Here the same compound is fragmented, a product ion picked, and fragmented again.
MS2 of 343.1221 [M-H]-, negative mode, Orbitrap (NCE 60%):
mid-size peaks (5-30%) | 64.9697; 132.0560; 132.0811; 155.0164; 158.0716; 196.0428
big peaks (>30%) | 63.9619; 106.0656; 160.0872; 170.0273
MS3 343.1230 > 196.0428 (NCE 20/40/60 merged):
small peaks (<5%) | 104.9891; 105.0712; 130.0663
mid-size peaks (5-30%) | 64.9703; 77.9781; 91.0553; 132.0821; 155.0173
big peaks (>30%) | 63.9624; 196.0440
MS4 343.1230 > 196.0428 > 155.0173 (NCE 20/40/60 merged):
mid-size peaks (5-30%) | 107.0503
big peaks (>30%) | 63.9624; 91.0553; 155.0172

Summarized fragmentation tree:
C17H19N4O2S- -(C8H9N3)-> C9H10NO2S- -(C2H3N)-> C7H7O2S-
Question: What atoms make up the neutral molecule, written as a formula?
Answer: C17H20N4O2S
Question: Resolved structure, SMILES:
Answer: Cc1cccc(S(=O)(=O)NCCCc2cnc3cc(C)nn3c2)c1
